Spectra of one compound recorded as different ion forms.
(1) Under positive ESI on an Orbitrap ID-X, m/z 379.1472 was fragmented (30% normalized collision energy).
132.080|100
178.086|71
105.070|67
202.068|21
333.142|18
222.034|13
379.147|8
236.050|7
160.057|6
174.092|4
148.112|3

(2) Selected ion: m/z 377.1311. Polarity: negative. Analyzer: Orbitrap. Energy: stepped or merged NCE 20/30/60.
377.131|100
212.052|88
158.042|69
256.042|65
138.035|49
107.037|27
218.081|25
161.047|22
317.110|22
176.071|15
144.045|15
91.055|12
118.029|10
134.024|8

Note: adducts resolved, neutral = 378.1399 from 379.1472 as [M+H]+; 378.1384 from 377.1311 as [M-H]-.
Formula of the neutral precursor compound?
C19H20F2N2O4
Annotate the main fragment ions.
from the [M-H]- precursor, 218.081 C12H12NO3-; 176.071 C10H10NO2-; 161.047 C9H7NO2-; 144.045 C9H6NO-; 107.037 C6H5NO-
Q: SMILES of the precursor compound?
O=C(CC(NCCc1ccccc1)C(=O)O)Nc1ccc(OC(F)F)cc1
